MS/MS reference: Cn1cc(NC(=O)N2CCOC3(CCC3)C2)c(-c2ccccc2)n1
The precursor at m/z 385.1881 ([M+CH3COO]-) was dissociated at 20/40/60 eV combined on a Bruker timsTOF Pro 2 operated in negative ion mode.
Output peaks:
strong (>30%): 297.172 [C17H21N4O-] 339.182
medium (5-30%): 109.075 [C6H9N2-] 110.072 116.050 [C8H6N-] 144.045
weak (<5%): 227.107
CCS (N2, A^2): 194.8
